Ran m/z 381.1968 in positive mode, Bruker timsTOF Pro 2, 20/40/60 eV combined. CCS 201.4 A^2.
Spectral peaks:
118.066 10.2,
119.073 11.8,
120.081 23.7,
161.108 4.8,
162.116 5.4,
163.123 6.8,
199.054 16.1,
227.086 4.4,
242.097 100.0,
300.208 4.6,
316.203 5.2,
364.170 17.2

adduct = [M+H]+
formula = C18H28N4O3S
smiles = CC1(C)CCCC1NC(=O)N1CCN(c2ccc(S(N)(=O)=O)cc2)CC1
